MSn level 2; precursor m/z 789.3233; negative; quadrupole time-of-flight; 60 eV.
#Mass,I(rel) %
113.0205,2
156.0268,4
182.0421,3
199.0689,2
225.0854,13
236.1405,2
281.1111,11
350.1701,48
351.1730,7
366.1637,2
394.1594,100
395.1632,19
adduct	[2M-H]-
formula	C19H23F2N3O4
smiles	N1(C2CCCCN(CC(=O)O)C2=O)CCN(C(=O)c2ccc(F)c(F)c2)CC1
